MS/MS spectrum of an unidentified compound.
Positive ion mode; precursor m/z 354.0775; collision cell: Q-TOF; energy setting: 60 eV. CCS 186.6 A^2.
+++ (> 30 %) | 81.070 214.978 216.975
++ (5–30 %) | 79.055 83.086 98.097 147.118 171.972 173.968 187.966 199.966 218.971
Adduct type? [M+H]+. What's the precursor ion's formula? C16H18Cl2N3O2+. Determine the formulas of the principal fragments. 214.978 C8H5Cl2N2O+, 81.070 C6H9+, 79.055 C6H7+. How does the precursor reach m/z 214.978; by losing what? C8H13NO. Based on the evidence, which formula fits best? C16H17Cl2N3O2. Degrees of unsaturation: 9. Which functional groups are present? amide; benzene ring; pyrimidine; aryl chloride. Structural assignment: N(C(=O)Cn1cnc2c(Cl)cc(Cl)cc2c1=O)C1CCCCC1.
